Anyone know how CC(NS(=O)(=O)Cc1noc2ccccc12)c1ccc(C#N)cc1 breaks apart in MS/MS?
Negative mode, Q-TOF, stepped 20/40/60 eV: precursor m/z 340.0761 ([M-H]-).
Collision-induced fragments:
- >30%: 130.066 [C9H8N-] / 276.115
- 5-30%: 128.051 [C9H6N-] / 340.077 [C17H14N3O3S-] / 118.030 [C7H4NO-] / 248.108 / 102.035 [C7H4N-] / 116.050 [C8H6N-]
Collision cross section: 175.3
